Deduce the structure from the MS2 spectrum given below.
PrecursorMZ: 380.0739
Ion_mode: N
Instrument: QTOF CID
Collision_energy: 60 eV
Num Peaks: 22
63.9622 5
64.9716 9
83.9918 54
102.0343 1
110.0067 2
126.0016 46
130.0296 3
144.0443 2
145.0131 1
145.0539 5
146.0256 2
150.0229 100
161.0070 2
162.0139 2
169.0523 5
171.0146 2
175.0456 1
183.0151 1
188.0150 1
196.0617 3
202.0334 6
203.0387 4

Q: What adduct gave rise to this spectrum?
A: [M-H]-
Q: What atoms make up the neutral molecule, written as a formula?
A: C16H19N3O4S2
Q: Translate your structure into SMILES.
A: CC(NC(=O)c1cccc(S(=O)(=O)N2CCOCC2)c1)c1cncs1
